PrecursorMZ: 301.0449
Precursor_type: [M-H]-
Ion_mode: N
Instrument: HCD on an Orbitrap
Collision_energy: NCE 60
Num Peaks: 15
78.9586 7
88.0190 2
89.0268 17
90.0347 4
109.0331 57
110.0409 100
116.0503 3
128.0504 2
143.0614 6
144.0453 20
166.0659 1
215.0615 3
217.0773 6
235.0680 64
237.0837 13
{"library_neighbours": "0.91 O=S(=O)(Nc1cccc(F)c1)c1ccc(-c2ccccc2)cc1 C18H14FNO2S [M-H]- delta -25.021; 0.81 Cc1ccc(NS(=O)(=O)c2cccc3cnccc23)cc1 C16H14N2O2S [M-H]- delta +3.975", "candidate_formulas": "C15H11FN2O2S (-1.2 ppm), C10H12ClFN6S (+1.7 ppm), C18H10N2OS (+2.6 ppm), C10H14F4N2S2 (-4.2 ppm); 35 CHNOPSFCl formulas within 5 ppm", "formula": "C15H11FN2O2S", "precursor_ion": "C15H10FN2O2S-", "fragments": "110.0409 C6H5FN-; 90.0347 C6H4N-; 89.0268 C6H3N-", "rdbe": "11", "smiles": "O=S(=O)(Nc1cccc(F)c1)c1ccc2ncccc2c1"}
